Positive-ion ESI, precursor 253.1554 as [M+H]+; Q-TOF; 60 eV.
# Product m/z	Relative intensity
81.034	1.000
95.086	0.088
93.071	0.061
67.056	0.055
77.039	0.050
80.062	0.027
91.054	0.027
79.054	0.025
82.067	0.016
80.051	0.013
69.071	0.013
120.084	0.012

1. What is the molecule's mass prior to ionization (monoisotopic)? 252.1474
2. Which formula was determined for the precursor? C13H21N2O3+
3. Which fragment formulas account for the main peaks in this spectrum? 95.086 C7H11+, 93.071 C7H9+, 81.034 C5H5O+, 77.039 C6H5+, 67.056 C5H7+
4. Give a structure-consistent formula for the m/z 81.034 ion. C5H5O+
5. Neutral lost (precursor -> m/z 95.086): C6H10N2O3
6. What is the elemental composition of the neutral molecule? C13H20N2O3
7. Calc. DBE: 5
8. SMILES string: CC1CC(CNC(=O)NCc2ccco2)CCO1
